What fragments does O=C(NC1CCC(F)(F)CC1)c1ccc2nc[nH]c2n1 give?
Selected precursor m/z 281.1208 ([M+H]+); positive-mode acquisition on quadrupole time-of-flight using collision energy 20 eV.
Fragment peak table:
[99.0601] 2 / [118.0403] 9 / [145.0515] 28 / [146.0354] 37 / [163.0622] 37 / [261.1153] 98 / [281.1216] 100
